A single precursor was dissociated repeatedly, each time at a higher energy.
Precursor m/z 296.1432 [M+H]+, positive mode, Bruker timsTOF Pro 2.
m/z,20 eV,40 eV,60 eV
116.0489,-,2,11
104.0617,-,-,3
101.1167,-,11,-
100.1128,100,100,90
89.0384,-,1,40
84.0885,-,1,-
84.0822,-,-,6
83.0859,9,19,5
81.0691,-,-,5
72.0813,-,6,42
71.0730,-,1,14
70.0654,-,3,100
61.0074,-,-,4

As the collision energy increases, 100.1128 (C6H14N+) gives way to 70.0654 (C4H8N+) as the dominant ion.
Peak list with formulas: 116.0489 C8H6N+, 100.1128 C6H14N+, 89.0384 C7H5+, 83.0859 C6H11+, 72.0813 C4H10N+, 71.0730 C4H9N+, 70.0654 C4H8N+
Assigned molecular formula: C14H21N3O2S
2D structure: CCC(CC)(CN)NS(=O)(=O)c1ccc(C#N)cc1C
Identify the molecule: N-[3-(aminomethyl)pentan-3-yl]-4-cyano-2-methylbenzene-1-sulfonamide
